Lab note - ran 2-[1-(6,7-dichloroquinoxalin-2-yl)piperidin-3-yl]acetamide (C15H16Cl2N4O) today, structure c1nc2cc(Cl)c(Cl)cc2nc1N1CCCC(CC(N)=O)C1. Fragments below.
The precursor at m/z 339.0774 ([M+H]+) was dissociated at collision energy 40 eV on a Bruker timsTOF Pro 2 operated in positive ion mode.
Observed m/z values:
s, >30% | 322.052 240.009 225.994 109.065
m, 5-30% | 294.056 280.040 266.025 81.071
Collision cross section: 175.4
